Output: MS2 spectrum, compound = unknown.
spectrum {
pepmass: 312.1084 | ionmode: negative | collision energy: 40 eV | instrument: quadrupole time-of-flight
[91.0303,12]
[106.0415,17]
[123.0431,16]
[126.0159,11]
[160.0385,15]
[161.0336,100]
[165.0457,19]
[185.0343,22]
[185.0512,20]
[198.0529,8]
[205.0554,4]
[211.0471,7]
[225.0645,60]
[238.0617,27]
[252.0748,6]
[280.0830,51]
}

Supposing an [M-H]- ion, M works out to 312.1084 + 1.0073 = 313.1157 Da.
10 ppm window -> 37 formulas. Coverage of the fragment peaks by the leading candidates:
C8H20FN7OS2 +0.6 ppm, 88%
C10H15F4N5O2 -1.6 ppm, 91%
C13H14F3N5O +2.0 ppm, 95%
C15H15N5O3 -5.8 ppm, 91%
C10H18F3N5OS -8.7 ppm, 88%
m/z 126.0159 unexplained by C15H15N5O3; explained by C13H14F3N5O as C6H2F2N-.
Fragment-based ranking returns C13H14F3N5O; error = +2.0 ppm, RDBE = 8.
Assigned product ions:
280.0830 C12H9F3N5-, loss of methanol (CH4O)
225.0645 C11H8F3N2-, loss of C2H5N3O
198.0529 C10H7F3N-, loss of C3H6N4O
185.0343 C8H4F3N2-, loss of C5H9N3O
161.0336 C6H4F3N2-, loss of C7H9N3O
160.0385 C7H5F3N-, loss of C6H8N4O
126.0159 C6H2F2N-, loss of C7H11FN4O
106.0415 C5H4N3-, loss of C8H9F3N2O
91.0303 C5H3N2-, loss of C8H10F3N3O
Formula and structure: C13H14F3N5O; COC1CN(c2cccc(C(F)(F)F)n2)CC1c1c[nH]nn1
